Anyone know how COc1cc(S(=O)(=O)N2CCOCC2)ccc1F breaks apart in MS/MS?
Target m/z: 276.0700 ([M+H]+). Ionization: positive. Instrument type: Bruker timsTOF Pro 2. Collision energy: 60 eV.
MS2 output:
74.0162 0.32, 75.0240 0.31, 77.0401 0.49, 81.0153 0.17, 86.0606 0.35 <C4H8NO+>, 95.0299 1.00 <C6H4F+>, 110.0178 0.71
